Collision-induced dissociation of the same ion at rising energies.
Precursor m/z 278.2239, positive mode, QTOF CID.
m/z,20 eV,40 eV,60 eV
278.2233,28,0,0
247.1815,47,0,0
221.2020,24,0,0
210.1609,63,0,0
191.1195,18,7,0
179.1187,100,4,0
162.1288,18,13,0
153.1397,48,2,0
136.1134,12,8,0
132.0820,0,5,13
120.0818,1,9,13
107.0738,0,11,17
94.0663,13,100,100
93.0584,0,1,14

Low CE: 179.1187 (C10H15N2O+) most intense. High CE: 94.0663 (C6H8N+) most intense.
{"adduct": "[M+H]+", "fragments": "247.1815 C15H23N2O+; 210.1609 C11H20N3O+; 191.1195 C11H15N2O+; 179.1187 C10H15N2O+; 153.1397 C9H17N2+; 136.1134 C9H14N+; 132.0820 C9H10N+; 120.0818 C8H10N+", "formula": "C16H27N3O", "smiles": "N(C)(C(=O)NC(C)CCc1cccn1C)C(C)C1CC1"}
